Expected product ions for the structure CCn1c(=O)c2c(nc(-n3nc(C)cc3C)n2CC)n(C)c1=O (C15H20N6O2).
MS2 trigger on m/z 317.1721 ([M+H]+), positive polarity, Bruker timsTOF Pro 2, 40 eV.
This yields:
Major	107.0609 123.0560 124.0879 150.1033 163.0986 175.0989
Moderate	95.0607 134.0721 177.1146 190.1099 215.0935 262.1315
